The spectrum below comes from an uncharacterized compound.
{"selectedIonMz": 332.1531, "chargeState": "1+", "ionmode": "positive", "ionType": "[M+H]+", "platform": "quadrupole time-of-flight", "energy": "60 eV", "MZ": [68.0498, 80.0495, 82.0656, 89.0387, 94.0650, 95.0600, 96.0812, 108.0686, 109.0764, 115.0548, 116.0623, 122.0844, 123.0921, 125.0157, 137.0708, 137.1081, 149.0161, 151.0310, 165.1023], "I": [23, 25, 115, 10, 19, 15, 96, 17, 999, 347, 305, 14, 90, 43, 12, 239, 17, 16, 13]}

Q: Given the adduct [M+H]+, what is the neutral mass? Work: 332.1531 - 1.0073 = 331.1458 Da.
Formula: C18H22ClN3O, +2.1 ppm, RDBE 9 (one of 43 candidates at 10 ppm).
Formulas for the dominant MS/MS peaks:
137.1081 C8H13N2+, loss of C10H10ClNO
116.0623 C9H8+, loss of C9H15ClN3O
115.0548 C9H7+, loss of C9H16ClN3O
109.0764 C6H9N2+, loss of C12H14ClNO
82.0656 C5H8N+, loss of C13H15ClN2O
Fragments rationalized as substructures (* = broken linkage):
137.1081 *Cc1c(C)nn(CC)c1C
116.0623 *c1cccc(C2CC2*)c1
115.0548 *c1cccc(C2CC2*)c1
Correct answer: CCn1nc(C)c(CC(=O)NC2CC2c2cccc(Cl)c2)c1C with formula C18H22ClN3O
